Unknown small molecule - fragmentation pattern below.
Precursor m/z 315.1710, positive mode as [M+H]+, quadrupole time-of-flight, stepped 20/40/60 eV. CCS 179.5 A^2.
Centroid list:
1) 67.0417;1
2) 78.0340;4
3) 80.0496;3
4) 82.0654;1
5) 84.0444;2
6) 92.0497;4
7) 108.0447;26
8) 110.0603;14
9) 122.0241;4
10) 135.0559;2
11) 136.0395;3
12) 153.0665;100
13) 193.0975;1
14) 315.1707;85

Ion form [M+H]+; neutral M computed as 315.1710 - 1.0073 = 314.1637.
36 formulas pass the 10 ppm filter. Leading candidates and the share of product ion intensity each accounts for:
C15H23FN2O4 -1.5 ppm, 100%
C18H22N2O3 +2.2 ppm, 100%
C13H23ClN6O +4.9 ppm, 100%
Rather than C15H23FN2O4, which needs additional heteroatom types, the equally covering C18H22N2O3 is selected (+2.2 ppm, RDBE 9).
Sub-formulas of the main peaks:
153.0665 C7H9N2O2+, loss of C11H14O
122.0241 C6H4NO2+, loss of C12H19NO
110.0603 C6H8NO+, loss of C12H15NO2
108.0447 C6H6NO+, loss of C12H17NO2
78.0340 C5H4N+, loss of C13H19NO3
Output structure COc1ccccc1CC(C)(C)NC(=O)c1ccc(=O)n(C)c1, formula C18H22N2O3.
